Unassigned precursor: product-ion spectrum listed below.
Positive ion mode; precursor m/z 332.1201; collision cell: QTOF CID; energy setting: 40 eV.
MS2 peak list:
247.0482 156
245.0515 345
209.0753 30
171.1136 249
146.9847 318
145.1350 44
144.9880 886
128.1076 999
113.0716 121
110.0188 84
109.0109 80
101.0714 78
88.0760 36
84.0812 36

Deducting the [M+H]+ adduct from the precursor gives 332.1201 - 1.0073 = 331.1128 Da.
Mass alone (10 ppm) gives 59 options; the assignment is C14H22ClN3O2S, error +2.1 ppm, RDBE 5.
Peak-by-peak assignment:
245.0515 C10H14ClN2OS+, loss of morpholine (C4H9NO)
171.1136 C8H15N2O2+, loss of C6H8ClNS
144.9880 C6H6ClS+, loss of C8H17N3O2
128.1076 C7H14NO+, loss of C7H9ClN2OS
113.0716 C5H9N2O+, loss of C9H14ClNOS
The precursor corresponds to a C14H22ClN3O2S species with structure CC(CN1CCOCC1)NC(=O)NCCc1ccc(Cl)s1.
